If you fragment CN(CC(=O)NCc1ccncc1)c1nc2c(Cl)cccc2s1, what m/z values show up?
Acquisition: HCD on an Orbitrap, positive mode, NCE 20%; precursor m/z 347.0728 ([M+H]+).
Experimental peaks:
149.071 ... 6
211.009 ... 67
239.004 ... 100
347.072 ... 39
